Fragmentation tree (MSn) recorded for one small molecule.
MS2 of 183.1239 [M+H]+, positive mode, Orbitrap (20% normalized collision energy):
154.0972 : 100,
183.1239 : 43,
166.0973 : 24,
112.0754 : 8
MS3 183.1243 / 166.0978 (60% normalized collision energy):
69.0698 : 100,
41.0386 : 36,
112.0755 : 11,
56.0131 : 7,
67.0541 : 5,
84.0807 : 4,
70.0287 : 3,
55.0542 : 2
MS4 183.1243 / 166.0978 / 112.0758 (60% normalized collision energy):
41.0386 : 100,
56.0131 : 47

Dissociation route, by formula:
C8H15N4O+, minus H3N gives C8H12N3O+, minus C2H2N2 gives C6H10NO+
formula	C8H14N4O
smiles	c1(CN)nnc(N2CCCCC2)o1
